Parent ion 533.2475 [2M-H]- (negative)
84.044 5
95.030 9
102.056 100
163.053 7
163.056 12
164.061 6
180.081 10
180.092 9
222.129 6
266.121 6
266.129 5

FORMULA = C14H18FNO3
PRECURSOR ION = C28H35F2N2O6-
GROUPS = carboxylic acid; amide; benzene ring; aryl fluoride
NAME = 4-[3-(4-fluorophenyl)butanamido]butanoic acid
SMILES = CC(CC(=O)NCCCC(=O)O)c1ccc(F)cc1
INSTRUMENT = Bruker timsTOF Pro 2
COLLISION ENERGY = 60 eV
CCS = 225.3
